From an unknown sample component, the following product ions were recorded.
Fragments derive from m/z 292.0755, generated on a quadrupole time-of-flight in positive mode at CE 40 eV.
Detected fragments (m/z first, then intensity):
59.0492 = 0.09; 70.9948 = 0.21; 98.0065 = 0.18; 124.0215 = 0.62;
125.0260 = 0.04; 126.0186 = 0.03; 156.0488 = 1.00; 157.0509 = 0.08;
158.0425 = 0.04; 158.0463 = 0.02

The [M+H]+ assignment implies a neutral mass of 292.0755 - 1.0073 = 291.0682 Da.
Formula: C13H13N3O3S, +1.6 ppm, RDBE 9 (one of 51 candidates at 10 ppm).
Explained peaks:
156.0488 C7H10NOS+, loss of C6H4N2O2
124.0215 C6H6NS+, loss of C7H8N2O3
98.0065 C4H4NS+, loss of C9H10N2O3
59.0492 C3H7O+, loss of C10H7N3O2S
Cleavage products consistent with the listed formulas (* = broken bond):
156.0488 *Cc1csc(C(C)OC)n1
124.0215 *Cc1csc(C(*)C)n1
98.0065 *Cc1csc(*)n1
59.0492 *C(C)OC
Formula C13H13N3O3S - structure c1ccnc2c1oc(=O)n2Cc1csc(C(C)OC)n1.
